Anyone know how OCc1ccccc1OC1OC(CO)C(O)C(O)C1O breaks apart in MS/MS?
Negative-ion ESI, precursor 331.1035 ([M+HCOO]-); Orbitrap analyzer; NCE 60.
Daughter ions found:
mz=44.9978 int=100 = CHO2-
mz=93.0342 int=8 = C6H5O-
mz=121.0291 int=35 = C7H5O2-
mz=123.0447 int=19 = C7H7O2-
